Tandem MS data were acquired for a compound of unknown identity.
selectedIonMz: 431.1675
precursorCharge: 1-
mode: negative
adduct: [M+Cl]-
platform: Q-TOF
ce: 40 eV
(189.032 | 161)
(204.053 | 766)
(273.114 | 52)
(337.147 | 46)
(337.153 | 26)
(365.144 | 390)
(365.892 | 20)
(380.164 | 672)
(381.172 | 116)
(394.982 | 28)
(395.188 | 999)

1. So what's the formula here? C19H26F2N4O3
2. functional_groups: methoxy, tertiary amine, benzene ring, piperazine, pyrimidine
3. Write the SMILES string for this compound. CCC1CN(Cc2nc3cc(OC)c(OC)cc3c(=O)[nH]2)CCN1CC(F)F
